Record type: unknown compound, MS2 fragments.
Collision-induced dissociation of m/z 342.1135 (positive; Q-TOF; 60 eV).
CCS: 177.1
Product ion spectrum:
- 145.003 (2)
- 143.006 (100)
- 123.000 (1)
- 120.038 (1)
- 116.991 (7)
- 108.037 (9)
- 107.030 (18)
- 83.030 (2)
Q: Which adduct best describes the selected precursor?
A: [M+H]+
Q: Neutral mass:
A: 341.1055
Q: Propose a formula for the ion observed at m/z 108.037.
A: C7H5F+
Q: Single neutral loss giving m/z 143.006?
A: C7H13N5O2
Q: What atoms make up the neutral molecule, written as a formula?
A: C14H17ClFN5O2
Q: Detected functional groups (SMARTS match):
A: aniline nitrogen; benzene ring; aryl fluoride; aryl chloride
Q: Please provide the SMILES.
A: CN(CC1COCCO1)c1nnnn1Cc1ccc(F)c(Cl)c1
